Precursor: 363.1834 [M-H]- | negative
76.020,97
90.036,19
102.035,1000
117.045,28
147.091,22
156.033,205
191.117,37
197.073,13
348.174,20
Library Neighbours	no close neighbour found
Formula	C21H24N4O2
Precursor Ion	C21H23N4O2-
Fragments	191.117 C11H15N2O-; 156.033 C9H4N2O-; 102.035 C7H4N-; 76.020 C5H2N-
Groups	amide, nitrile, benzene ring, pyridine, morpholine
Smiles	c1cc(C#N)ccc1C(C)NC(=O)c1ccc(N2CC(C)OC(C)C2)nc1
Instrument	Bruker timsTOF Pro 2
Collision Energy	60 eV
Ccs	204.6
